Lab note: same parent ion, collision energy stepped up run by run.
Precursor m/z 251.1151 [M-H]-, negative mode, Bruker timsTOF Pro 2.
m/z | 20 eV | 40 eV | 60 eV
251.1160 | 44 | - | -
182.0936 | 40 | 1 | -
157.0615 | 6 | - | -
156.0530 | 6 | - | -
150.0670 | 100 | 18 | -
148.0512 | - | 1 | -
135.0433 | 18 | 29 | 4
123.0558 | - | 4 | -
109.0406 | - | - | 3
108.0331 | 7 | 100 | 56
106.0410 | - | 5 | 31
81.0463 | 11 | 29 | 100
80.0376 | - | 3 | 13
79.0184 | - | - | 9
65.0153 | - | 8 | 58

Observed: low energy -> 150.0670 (C7H8N3O-) base peak; high energy -> 81.0463 (C4H5N2-) base peak.
1. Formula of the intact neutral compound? C11H16N4O3
2. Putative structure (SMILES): COCCN1CN(C(=O)c2cc(C)n[nH]2)CC1=O
